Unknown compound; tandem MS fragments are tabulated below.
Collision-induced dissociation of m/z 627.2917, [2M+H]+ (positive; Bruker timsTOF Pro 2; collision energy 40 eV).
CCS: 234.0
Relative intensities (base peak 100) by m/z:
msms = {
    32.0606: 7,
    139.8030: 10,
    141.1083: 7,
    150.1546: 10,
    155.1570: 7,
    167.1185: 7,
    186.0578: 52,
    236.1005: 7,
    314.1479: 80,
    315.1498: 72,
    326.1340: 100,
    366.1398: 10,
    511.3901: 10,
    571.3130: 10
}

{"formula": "C17H19N3O3", "smiles": "Cc1nc(C(=O)N2CC(C)C(C(N)=O)C2)c(-c2ccccc2)o1"}
